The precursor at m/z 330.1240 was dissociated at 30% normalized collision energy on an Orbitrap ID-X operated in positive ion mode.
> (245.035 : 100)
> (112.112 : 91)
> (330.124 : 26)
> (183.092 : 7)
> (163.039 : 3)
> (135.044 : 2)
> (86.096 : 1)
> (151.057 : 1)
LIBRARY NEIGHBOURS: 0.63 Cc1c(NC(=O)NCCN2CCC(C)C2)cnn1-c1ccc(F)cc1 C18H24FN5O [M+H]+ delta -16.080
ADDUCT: [M+H]+
FORMULA: C15H18F3N3S
FRAGMENTS: 245.035 C10H8F3N2S+; 112.112 C7H14N+
GROUPS: tertiary amine; nitrile; thioether; pyridine; piperidine; trifluoromethyl
SMILES: Cc1cc(C(F)(F)F)nc(SCCN2CCCCC2)c1C#N
